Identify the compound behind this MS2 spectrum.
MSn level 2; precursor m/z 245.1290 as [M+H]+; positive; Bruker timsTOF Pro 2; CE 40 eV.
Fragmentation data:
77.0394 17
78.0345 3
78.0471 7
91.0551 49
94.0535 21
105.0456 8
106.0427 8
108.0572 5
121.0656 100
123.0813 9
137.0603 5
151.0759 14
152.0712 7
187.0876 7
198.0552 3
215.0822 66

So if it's [M+H]+, the molecule itself is 245.1290 - 1.0073 = 244.1217 Da.
Against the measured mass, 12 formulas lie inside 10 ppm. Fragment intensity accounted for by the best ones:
C14H16N2O2 +2.2 ppm, 97%
C11H17FN2O3 -2.4 ppm, 95%
C9H17ClN6 +5.7 ppm, 92%
Top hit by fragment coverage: C14H16N2O2 [+2.2 ppm, RDBE 8]
Going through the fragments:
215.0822 C12H11N2O2+, loss of C2H6
121.0656 C8H9O+, loss of C6H8N2O
94.0535 C5H6N2+, loss of C9H11O2
91.0551 C7H7+, loss of C7H10N2O2; benzyl/tropylium
77.0394 C6H5+, loss of C8H12N2O2; phenyl
Rough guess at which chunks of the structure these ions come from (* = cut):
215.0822 *Oc1ccc(O*)c(CNc2cccnc2)c1
94.0535 *Nc1cccnc1
Top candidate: N-[(2,5-dimethoxyphenyl)methyl]pyridin-3-amine, C14H16N2O2, SMILES COc1ccc(OC)c(CNc2cccnc2)c1
